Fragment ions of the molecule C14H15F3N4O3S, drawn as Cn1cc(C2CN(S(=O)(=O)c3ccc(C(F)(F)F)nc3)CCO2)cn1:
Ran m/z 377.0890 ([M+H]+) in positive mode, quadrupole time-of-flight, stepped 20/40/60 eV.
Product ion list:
tall: 377.0899 [C14H16F3N4O3S+] 167.1057 136.0873 [C7H10N3+]
medium: 83.0603 [C4H7N2+] 109.0763 [C6H9N2+] 111.0555 [C5H7N2O+] 146.0214 [C6H3F3N+] 84.0443 [C4H6NO+] 95.0606 [C5H7N2+] 107.0606 [C6H7N2+] 125.0710 [C6H9N2O+] 166.0979 [C8H12N3O+] 253.0256 [C8H8F3N2O2S+]
short: 164.0820 [C8H10N3O+] 295.0362 [C10H10F3N2O3S+] 105.0449 [C6H5N2+] 123.0789 80.0491 [C5H6N+] 119.0605 [C7H7N2+] 109.0398 [C5H5N2O+]
Collision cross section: 186.0
